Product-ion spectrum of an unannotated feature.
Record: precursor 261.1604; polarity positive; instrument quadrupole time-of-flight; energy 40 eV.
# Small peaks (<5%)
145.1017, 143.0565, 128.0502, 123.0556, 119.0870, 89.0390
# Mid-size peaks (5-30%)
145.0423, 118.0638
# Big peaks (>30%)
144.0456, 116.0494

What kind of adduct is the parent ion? [M+H]+. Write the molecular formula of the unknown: C15H20N2O2. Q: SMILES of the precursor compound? CCC(C)(CCO)NC(=O)c1cccc2cc[nH]c12. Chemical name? N-(1-hydroxy-3-methylpentan-3-yl)-1H-indole-7-carboxamide.
